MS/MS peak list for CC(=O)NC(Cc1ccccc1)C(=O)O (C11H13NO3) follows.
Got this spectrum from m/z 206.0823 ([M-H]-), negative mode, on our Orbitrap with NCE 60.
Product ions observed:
m/e = 41.0029, 41.9982, 58.0295, 70.0294, 72.0088, 91.0550, 118.0660, 147.0448
Height = 0.03, 0.94, 1.00, 0.02, 0.20, 0.17, 0.03, 0.14
